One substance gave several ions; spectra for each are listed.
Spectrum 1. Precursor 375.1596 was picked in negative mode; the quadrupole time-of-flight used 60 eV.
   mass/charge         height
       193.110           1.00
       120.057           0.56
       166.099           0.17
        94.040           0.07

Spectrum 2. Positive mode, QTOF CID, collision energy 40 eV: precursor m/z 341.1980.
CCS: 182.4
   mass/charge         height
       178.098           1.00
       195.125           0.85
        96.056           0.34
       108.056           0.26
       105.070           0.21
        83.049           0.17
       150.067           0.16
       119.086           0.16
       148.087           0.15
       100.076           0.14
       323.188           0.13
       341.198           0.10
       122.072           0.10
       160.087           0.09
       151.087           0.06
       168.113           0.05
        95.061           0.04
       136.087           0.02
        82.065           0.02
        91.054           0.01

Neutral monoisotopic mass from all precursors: 340.1902 from 375.1596 as [M+Cl]-, 340.1907 from 341.1980 as [M+H]+.
{"formula": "C19H24N4O2", "fragments": "from the [M+Cl]- precursor, 193.110 C9H13N4O-; 166.099 C8H12N3O-; 120.057 C6H6N3-; 94.040 C4H4N3-", "smiles": "Cc1ccccc1CCC(=O)NC1CCOCC1Nc1ccncn1"}
